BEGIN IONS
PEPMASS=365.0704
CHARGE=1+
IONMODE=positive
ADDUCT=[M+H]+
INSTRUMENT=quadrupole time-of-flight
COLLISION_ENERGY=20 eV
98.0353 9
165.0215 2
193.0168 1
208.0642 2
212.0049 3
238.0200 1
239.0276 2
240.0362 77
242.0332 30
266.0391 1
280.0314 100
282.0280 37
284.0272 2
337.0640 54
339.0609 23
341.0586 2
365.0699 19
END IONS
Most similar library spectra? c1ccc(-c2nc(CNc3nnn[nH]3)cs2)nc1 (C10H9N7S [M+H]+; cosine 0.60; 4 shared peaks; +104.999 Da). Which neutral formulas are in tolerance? C11H22Cl2N2O5S (+1.3 ppm), C13H13ClN8OS (+2.7 ppm), C12H13N8O2PS (+3.1 ppm), C16H11F3N4OS (+7.0 ppm); 148 CHNOPSFCl formulas within 10 ppm. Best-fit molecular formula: C13H13ClN8OS. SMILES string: CCn1c(SCC(=O)Nc2nnn[nH]2)nnc1-c1cccc(Cl)c1. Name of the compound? 2-{[5-(3-chlorophenyl)-4-ethyl-4H-1,2,4-triazol-3-yl]sulfanyl}-N-(1H-1,2,3,4-tetrazol-5-yl)acetamide.
